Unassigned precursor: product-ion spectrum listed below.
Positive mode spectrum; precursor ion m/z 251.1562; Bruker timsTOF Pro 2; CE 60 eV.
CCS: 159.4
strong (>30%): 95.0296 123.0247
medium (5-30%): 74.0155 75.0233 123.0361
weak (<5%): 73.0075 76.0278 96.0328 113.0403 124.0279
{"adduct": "[M+H]+", "precursor_ion": "C14H20FN2O+", "formula": "C14H19FN2O", "rdbe": "6", "smiles": "CC1CCCN(C(=O)c2ccc(F)cc2)C1CN"}
